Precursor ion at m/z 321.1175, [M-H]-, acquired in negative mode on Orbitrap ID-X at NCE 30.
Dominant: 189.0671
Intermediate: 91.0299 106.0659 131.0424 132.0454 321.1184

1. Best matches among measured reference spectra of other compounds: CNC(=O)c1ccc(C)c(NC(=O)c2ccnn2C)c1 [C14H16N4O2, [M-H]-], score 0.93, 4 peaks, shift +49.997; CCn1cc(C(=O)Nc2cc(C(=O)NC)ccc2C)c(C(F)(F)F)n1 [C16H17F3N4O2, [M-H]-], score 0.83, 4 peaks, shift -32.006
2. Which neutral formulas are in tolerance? C15H16F2N4O2 (+2.0 ppm), C13H21F2N2O3P (-3.1 ppm), C13H22O9 (-5.0 ppm); 23 CHNOPSFCl formulas within 5 ppm
3. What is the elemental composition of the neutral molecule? C15H16F2N4O2
4. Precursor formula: C15H15F2N4O2-
5. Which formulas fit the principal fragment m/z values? 189.0671 C10H9N2O2-; 132.0454 C8H6NO-; 106.0659 C7H8N-
6. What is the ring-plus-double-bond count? 9
7. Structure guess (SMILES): CNC(=O)c1ccc(C)c(NC(=O)c2cn(C)nc2C(F)F)c1
8. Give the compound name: 3-(difluoromethyl)-1-methyl-N-[2-methyl-5-(methylcarbamoyl)phenyl]-1H-pyrazole-4-carboxamide
